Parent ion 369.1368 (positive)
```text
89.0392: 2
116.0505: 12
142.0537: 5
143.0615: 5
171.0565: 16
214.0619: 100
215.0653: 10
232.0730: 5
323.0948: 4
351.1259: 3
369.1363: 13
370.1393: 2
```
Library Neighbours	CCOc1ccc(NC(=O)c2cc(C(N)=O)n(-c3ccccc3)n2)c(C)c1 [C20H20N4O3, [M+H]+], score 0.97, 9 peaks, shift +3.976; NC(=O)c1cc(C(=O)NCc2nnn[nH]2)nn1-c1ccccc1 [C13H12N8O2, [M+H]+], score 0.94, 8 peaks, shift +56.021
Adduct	[M+H]+
Formula	C19H17FN4O3
Smiles	C(N)(=O)c1cc(C(=O)Nc2ccc(F)cc2OCC)nn1-c1ccccc1
Name	N3-(2-ethoxy-4-fluorophenyl)-1-phenyl-1H-pyrazole-3,5-dicarboxamide
Instrument	Bruker timsTOF Pro 2
Collision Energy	20/40/60 eV combined
Ccs	190.4
